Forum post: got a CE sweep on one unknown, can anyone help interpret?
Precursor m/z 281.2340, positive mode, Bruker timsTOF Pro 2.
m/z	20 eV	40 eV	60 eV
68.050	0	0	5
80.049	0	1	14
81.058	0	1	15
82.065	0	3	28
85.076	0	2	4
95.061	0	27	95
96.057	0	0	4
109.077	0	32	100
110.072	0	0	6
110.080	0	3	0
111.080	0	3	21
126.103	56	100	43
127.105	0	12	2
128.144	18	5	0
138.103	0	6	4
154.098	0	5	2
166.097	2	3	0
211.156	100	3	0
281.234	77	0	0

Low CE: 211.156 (C10H19N4O+) most intense. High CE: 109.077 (C6H9N2+) most intense.
adduct	[M+H]+
fragments	211.156 C10H19N4O+, 128.144 C8H18N+, 126.103 C6H12N3+, 111.080 C7H11O+, 109.077 C6H9N2+, 95.061 C5H7N2+, 82.065 C5H8N+, 80.049 C5H6N+
formula	C15H28N4O
smiles	CCN(CC(=O)Nc1c(C)nn(C)c1C)C(C)C(C)C
